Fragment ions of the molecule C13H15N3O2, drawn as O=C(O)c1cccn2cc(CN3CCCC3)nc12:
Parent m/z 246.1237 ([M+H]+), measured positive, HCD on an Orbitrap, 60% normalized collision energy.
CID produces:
strong (>30%): 84.080 104.049 131.060 163.050
medium (5-30%): 42.034 55.054 95.049 96.044 105.044 135.055 146.047 175.050
